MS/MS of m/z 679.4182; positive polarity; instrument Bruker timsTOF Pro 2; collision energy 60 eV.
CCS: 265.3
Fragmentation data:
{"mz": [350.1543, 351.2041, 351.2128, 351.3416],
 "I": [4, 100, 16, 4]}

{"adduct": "[2M+Na]+", "formula": "C20H28N2O2", "fragments": "351.2041 C20H28N2NaO2+"}
